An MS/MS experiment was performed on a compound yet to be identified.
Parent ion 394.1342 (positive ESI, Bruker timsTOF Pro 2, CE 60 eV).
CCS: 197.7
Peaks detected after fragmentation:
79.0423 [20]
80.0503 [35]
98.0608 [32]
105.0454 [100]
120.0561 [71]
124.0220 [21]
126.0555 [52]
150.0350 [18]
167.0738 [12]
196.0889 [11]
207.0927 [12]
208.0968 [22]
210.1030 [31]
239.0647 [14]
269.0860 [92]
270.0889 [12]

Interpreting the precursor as [M+H]+ gives M = 394.1342 - 1.0073, i.e. 393.1269 Da.
10 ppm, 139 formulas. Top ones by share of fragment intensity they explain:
C17H20FN5O3S -0.4 ppm, 100%
C18H24N3O3PS -1.7 ppm, 100%
C20H19N5O2S +2.5 ppm, 100%
Rather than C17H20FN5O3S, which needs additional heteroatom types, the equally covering C20H19N5O2S is selected (+2.5 ppm, RDBE 14).
The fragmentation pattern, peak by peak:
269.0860 C14H13N4S+, loss of C6H7NO2
126.0555 C6H8NO2+, loss of C14H12N4S
124.0220 C6H6NS+, loss of C14H14N4O2
98.0608 C5H8NO+, loss of C15H12N4OS
80.0503 C5H6N+, loss of C15H14N4O2S
79.0423 C5H5N+, loss of C15H15N4O2S
Structural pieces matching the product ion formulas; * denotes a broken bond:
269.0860 *Sc1nnc(-c2ccncc2)n1-c1ccc(C)cc1
126.0555 *CCN1C(=O)CCC1=O
80.0503 *c1ccncc1
79.0423 *c1ccncc1
Top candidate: 1-(2-{[4-(4-methylphenyl)-5-(pyridin-4-yl)-4H-1,2,4-triazol-3-yl]sulfanyl}ethyl)pyrrolidine-2,5-dione, C20H19N5O2S, SMILES Cc1ccc(-n2c(SCCN3C(=O)CCC3=O)nnc2-c2ccncc2)cc1
